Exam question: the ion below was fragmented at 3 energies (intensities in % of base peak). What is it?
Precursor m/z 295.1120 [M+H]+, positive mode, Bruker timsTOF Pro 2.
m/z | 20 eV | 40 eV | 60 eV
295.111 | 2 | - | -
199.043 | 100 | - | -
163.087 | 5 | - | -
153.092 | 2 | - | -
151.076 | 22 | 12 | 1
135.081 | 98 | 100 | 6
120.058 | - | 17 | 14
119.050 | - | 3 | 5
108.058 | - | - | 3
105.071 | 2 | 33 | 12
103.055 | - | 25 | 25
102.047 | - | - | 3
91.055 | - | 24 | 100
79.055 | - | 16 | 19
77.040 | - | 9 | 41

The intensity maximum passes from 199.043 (C9H11O3S+) at low energy to 91.055 (C7H7+) at high energy.
1. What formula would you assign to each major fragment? 199.043 C9H11O3S+; 135.081 C9H11O+; 120.058 C8H8O+; 105.071 C8H9+; 103.055 C8H7+; 91.055 C7H7+; 77.040 C6H5+
2. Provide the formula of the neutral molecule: C14H18N2O3S
3. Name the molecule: 1-(4-methoxy-2,5-dimethylbenzenesulfonyl)-3,5-dimethyl-1H-pyrazole
4. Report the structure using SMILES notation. COc1cc(C)c(S(=O)(=O)n2nc(C)cc2C)cc1C
